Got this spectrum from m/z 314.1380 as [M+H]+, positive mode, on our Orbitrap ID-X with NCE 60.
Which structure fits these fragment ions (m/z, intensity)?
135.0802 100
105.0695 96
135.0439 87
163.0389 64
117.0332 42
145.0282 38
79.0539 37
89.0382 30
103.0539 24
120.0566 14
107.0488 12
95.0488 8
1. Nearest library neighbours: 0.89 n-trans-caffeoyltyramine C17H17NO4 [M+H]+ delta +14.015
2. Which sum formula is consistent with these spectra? C18H19NO4
3. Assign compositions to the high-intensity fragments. 163.0389 C9H7O3+, 135.0802 C9H11O+, 135.0439 C8H7O2+, 117.0332 C8H5O+, 105.0695 C8H9+
4. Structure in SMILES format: Oc1cc(C=CC(=O)NCCc2ccc(OC)cc2)ccc1O
5. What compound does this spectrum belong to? N-Caffeoyl O-methyltyramine
